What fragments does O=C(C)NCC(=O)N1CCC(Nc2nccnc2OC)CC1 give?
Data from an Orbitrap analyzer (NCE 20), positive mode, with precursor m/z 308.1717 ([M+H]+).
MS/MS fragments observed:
84.0806 28 C5H10N+
100.0392 6 C4H6NO2+
126.0660 16 C5H8N3O+
209.1396 100 C10H17N4O+
266.1611 14 C12H20N5O2+
290.1614 3 C14H20N5O2+
308.1715 54 C14H22N5O3+
